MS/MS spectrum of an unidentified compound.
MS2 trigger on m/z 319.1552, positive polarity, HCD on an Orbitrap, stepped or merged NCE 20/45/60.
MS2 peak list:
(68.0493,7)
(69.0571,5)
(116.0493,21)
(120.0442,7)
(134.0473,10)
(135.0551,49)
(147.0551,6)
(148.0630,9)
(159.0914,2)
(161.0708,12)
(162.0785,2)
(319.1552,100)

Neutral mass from [M+H]+: 319.1552 - 1.0073 = 318.1479 Da.
Neutral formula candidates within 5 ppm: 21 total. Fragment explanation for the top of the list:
C19H18N4O -0.4 ppm, 100%
C9H16F2N10O +0.8 ppm, 100%
C11H22N6O3S +1.6 ppm, 68%
C14H18F4N4 +3.7 ppm, 27%
C16H19FN4O2 -4.0 ppm, 100%
Fragment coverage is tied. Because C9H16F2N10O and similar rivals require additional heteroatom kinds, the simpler C19H18N4O is chosen (-0.4 ppm; RDBE 13).
Product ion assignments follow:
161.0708 C9H9N2O+, loss of C10H10N2
148.0630 C8H8N2O+, loss of C11H11N2
147.0551 C8H7N2O+, loss of C11H12N2
135.0551 C7H7N2O+, loss of C12H12N2
134.0473 C7H6N2O+, loss of C12H13N2
120.0442 C7H6NO+, loss of C12H13N3
116.0493 C8H6N+, loss of C11H13N3O
69.0571 C4H7N+, loss of C15H12N3O
68.0493 C4H6N+, loss of C15H13N3O
Substructure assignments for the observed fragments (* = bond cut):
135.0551 *N(*)c1nc2ccccc2o1
134.0473 *N(*)c1nc2ccccc2o1
120.0442 *c1nc2ccccc2o1
116.0493 *Cc1cccc(C#N)c1
Hence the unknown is N#Cc1cccc(CN2CCN(c3nc4ccccc4o3)CC2)c1, corresponding to C19H18N4O.
